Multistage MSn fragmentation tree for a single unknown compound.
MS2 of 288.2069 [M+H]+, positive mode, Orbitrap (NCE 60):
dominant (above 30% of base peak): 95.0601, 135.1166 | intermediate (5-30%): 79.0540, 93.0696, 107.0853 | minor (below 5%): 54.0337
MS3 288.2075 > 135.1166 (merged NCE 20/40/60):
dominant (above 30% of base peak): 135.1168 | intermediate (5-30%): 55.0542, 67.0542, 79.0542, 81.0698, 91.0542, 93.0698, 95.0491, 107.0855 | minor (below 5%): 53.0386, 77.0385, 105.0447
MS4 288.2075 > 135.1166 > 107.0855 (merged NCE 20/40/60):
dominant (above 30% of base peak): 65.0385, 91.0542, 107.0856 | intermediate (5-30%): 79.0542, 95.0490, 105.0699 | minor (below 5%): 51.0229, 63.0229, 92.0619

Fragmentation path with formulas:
C17H26N3O+ -(C7H11N3O)-> C10H15+ -(C2H4)-> C8H11+
- What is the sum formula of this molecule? C17H25N3O
- Propose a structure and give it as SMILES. C12CC3CC(C1)CC(C(=O)N(C)Cc1nccn1C)(C2)C3
